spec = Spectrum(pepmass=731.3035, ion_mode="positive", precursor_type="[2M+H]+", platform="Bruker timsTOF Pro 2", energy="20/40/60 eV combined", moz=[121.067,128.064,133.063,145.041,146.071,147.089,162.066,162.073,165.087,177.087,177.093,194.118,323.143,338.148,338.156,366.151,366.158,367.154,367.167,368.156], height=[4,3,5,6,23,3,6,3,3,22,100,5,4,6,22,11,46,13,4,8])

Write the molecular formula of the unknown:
C19H19N5O3
Formula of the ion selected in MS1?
C38H39N10O6+
Label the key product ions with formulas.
194.118 C11H16NO2+; 177.093 C11H13O2+; 121.067 C8H9O+
Which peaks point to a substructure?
121.067 = methoxybenzyl
Functional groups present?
amide; methoxy; benzene ring
Compound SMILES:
COc1cc2c(cc1OC)CN(C(=O)c1ccccc1-n1cnnn1)CC2
